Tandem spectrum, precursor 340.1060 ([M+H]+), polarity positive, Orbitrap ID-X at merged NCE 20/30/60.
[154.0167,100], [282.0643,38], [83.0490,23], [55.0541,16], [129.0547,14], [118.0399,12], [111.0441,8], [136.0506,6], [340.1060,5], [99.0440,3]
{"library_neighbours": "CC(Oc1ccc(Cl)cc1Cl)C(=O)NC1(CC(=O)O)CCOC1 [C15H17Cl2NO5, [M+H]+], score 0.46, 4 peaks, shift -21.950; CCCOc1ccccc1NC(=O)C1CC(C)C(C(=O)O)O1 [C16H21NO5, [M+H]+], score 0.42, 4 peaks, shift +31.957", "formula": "C15H18ClN3O4", "fragments": "282.0643 C12H13ClN3O3+; 154.0167 C6H5ClN3+; 83.0490 C5H7O+", "groups": "alcohol, pyrimidine, aryl chloride", "smiles": "CC1(C)OC2C(n3ccc4c(Cl)ncnc43)OC(CO)C2(C)O1"}
